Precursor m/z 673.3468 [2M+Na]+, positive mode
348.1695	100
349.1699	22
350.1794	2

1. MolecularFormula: C19H23N3O2
2. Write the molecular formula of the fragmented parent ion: C38H46N6NaO4+
3. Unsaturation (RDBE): 10
4. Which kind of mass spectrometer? Bruker timsTOF Pro 2
5. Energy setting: 40 eV
6. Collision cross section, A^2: 251.5
